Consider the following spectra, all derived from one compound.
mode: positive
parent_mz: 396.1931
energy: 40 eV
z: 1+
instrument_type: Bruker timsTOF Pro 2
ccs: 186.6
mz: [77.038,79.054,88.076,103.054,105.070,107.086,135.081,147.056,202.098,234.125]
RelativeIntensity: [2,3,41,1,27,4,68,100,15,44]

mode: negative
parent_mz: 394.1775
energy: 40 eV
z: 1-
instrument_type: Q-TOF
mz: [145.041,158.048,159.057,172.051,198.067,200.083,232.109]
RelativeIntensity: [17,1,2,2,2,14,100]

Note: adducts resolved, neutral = 395.1858 from 396.1931 as [M+H]+, 395.1848 from 394.1775 as [M-H]-.
Deduce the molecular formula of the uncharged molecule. C22H25N3O4
Assign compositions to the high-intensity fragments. from the [M-H]- precursor, 232.109 C12H14N3O2-, 200.083 C11H10N3O-, 145.041 C8H5N2O-
Annotation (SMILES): COCCN(Cc1nc2ccccc2c(=O)[nH]1)C(=O)Cc1cc(C)ccc1OC
